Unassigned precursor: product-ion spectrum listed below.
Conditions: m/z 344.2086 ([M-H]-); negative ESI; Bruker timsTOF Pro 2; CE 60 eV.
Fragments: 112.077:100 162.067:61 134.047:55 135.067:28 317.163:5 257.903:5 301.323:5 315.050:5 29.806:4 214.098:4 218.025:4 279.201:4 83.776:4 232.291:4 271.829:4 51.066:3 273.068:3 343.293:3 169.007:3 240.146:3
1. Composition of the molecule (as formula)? C18H27N5O2
2. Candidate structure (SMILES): CCCC(=O)N1CCCC(C(=O)Nc2cncnc2N2CCCC2)C1
3. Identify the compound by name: 1-butanoyl-N-[4-(pyrrolidin-1-yl)pyrimidin-5-yl]piperidine-3-carboxamide
